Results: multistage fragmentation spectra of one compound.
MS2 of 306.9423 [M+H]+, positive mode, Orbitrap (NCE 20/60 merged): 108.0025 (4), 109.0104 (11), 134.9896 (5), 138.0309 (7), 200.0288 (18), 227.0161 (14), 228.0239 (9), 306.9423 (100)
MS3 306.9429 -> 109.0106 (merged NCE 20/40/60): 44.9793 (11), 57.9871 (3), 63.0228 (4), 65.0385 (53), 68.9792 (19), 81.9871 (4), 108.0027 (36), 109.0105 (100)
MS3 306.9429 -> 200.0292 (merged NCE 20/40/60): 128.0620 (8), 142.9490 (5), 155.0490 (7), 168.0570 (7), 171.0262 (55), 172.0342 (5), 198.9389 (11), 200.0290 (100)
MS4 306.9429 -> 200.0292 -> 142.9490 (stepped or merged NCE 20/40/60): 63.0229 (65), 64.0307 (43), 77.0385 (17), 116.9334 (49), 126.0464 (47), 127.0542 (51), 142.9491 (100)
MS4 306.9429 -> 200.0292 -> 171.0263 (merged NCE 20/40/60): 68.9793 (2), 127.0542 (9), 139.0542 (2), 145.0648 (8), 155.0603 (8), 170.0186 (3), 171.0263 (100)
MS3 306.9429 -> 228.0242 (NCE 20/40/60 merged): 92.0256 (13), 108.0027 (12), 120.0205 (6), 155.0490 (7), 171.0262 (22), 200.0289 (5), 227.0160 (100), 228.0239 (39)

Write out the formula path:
C13H8BrO2S+ -(CBrO)-> C12H8OS+ -(CHO)-> C11H7S+
C13H8BrO2S+ -(Br)-> C13H8O2S+
FORMULA	C13H7BrO2S
SMILES	c1(Br)ccc2oc(-c3cccs3)cc(=O)c2c1
